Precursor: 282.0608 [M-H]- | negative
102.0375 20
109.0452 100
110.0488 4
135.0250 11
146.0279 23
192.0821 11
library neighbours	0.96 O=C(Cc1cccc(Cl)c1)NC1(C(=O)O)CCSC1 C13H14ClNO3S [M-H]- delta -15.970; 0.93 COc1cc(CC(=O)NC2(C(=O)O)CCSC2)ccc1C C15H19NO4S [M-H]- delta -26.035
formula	C13H14FNO3S
smiles	O=C(Cc1ccc(F)cc1)NC1(C(=O)O)CCSC1
name	3-[2-(4-fluorophenyl)acetamido]thiolane-3-carboxylic acid
instrument	Bruker timsTOF Pro 2
collision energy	40 eV
ccs	178.0
